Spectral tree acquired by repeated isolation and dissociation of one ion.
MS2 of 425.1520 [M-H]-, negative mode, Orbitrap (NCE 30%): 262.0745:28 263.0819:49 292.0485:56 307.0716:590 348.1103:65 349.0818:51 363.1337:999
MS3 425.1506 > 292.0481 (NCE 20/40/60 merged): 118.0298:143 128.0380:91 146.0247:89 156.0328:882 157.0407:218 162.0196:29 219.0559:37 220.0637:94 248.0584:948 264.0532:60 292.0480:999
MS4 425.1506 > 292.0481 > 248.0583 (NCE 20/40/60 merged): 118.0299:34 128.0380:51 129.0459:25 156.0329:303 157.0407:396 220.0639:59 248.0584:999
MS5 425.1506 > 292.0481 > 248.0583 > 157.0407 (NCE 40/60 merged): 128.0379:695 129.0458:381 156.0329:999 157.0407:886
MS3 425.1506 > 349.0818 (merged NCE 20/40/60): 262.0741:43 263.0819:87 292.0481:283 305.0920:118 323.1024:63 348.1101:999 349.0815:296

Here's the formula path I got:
C23H22FN2O5- -(C4H9F)-> C19H13N2O5-
Question: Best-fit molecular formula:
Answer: C23H23FN2O5
Question: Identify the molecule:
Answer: CBP/p300-IN-1
Question: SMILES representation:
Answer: COc1ccc2c(c1)c(C(=O)Nc1cc(C(=O)OC(C)(C)C)ccc1F)cn2C(C)=O
